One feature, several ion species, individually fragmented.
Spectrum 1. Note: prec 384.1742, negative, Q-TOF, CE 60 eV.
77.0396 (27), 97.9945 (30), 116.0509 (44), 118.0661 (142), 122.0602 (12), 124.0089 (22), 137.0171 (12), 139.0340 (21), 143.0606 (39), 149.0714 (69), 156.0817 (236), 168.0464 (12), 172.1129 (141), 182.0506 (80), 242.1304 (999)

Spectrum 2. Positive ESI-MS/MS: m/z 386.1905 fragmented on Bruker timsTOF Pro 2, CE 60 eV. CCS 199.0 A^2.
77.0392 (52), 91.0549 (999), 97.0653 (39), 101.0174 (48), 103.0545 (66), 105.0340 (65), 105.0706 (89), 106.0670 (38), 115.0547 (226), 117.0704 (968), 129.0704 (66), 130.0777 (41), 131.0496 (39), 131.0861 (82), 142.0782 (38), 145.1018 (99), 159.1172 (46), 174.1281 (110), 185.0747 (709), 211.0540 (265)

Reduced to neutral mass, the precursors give 385.1815 from 384.1742 as [M-H]-; 385.1832 from 386.1905 as [M+H]+.
Formula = C21H27N3O2S
Fragments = from the [M-H]- precursor, 182.0506 C8H10N2OS-; 172.1129 C12H14N-; 156.0817 C11H10N-; 149.0714 C8H9N2O-; 118.0661 C8H8N-
Smiles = c1(C2CC(C)(C)CN2C(=O)Nc2ncc(C3CCOCC3)s2)ccccc1
